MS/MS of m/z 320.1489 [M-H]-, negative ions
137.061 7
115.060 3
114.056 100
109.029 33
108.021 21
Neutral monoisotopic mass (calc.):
321.1576
Proposed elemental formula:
C17H23NO5
Peak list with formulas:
114.056 C5H8NO2-; 109.029 C6H5O2-; 108.021 C6H4O2-
What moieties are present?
carboxylic acid, amide, benzene ring, pyrrolidine
Please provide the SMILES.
CCOc1ccccc1OCCCC(=O)N1CCCC1C(=O)O
What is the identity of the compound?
(2R)-1-[4-(2-ethoxyphenoxy)butanoyl]pyrrolidine-2-carboxylic acid
Instrument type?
Bruker timsTOF Pro 2
Which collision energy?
40 eV
Collision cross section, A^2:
262.4
